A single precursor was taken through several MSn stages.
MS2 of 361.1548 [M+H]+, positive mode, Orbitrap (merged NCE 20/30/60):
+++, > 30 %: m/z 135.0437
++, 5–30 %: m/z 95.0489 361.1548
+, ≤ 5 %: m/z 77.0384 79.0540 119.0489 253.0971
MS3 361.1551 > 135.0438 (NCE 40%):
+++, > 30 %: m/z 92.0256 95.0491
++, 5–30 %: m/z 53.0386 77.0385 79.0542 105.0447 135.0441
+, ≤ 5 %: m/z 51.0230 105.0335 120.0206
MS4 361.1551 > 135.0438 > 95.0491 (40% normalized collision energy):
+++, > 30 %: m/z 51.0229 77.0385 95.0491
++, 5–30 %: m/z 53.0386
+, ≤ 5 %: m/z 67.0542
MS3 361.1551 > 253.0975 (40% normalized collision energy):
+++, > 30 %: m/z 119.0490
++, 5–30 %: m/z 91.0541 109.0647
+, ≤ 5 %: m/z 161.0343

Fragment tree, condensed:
C22H21N2O3+ -(C14H14N2O)-> C8H7O2+ -(C2O)-> C6H7O+
C22H21N2O3+ -(C7H8O)-> C15H13N2O2+
Determine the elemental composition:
C22H20N2O3
Tentative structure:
COc1ccccc1C(=O)Nc1cccc(NC(=O)c2cccc(C)c2)c1
